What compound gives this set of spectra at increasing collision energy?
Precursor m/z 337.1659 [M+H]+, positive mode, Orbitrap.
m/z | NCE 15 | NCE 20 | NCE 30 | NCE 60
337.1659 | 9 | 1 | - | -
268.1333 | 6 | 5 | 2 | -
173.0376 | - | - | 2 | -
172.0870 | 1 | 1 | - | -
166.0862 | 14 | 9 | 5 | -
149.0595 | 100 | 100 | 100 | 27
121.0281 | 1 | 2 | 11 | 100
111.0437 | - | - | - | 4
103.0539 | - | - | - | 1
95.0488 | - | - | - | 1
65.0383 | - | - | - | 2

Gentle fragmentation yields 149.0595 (C9H9O2+) as the main ion, while stronger fragmentation makes 121.0281 (C7H5O2+) the main ion.
1. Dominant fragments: 166.0862 C9H12NO2+, 149.0595 C9H9O2+, 121.0281 C7H5O2+
2. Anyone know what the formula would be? C19H20N4O2
3. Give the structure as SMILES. CCOc1ccc(C(=O)NC(Cn2nccn2)c2ccccc2)cc1
